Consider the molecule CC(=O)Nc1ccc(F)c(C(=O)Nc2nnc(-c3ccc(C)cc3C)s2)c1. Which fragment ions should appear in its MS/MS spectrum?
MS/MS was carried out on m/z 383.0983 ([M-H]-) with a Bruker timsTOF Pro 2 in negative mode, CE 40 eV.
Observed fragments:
          mz    Rel. Int.   annotation
======================================
    220.0531        1.000
    152.0516        0.213     C8H7FNO-
    178.0429        0.110
    200.0468        0.107
    233.0269        0.089
    132.0458        0.079      C8H6NO-
    205.0319        0.067
    190.0077        0.062
    288.0784        0.060
    218.0030        0.051
    232.0190        0.048
    216.9940        0.044
    315.0897        0.043
    110.0409        0.033      C6H5FN-
    177.0466        0.032    C9H6FN2O-
    336.0812        0.022 C18H14N3O2S-
CCS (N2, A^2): 201.8
